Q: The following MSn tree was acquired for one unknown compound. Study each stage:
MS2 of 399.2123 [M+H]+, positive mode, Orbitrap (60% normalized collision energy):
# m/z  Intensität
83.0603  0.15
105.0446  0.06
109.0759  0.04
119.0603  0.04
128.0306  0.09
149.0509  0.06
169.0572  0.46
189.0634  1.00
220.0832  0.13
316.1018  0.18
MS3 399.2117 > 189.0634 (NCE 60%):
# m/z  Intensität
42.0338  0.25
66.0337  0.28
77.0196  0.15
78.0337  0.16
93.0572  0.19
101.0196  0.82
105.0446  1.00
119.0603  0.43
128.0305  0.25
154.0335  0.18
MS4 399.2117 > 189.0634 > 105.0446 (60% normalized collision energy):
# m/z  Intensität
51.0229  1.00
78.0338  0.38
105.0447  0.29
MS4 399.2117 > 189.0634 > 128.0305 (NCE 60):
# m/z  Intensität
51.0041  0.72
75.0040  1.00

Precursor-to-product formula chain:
C18H26F3N6O+ -(C10H18N4O)-> C8H8F3N2+ -(C2H3F3)-> C6H5N2+
C18H26F3N6O+ -(C10H18N4O)-> C8H8F3N2+ -(C2H4FN)-> C6H4F2N+
1. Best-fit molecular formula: C18H25F3N6O
2. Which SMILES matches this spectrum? CCCN(CCC)C(=O)c1cc2n(n1)C(C(F)(F)F)CC(c1cnn(C)c1)N2
